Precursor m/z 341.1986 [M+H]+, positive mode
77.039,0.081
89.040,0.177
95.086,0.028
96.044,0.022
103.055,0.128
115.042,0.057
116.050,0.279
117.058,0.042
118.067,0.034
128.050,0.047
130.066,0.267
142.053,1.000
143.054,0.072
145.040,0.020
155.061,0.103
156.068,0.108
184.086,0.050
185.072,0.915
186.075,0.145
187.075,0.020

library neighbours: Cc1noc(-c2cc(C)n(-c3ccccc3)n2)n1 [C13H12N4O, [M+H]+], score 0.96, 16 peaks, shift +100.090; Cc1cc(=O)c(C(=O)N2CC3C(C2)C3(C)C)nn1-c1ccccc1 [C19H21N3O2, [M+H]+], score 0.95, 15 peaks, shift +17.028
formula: C19H24N4O2
smiles: CCC1(CC)CNC(=O)C1NC(=O)c1cc(C)n(-c2ccccc2)n1
instrument: Bruker timsTOF Pro 2
collision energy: 60 eV
ccs: 185.4
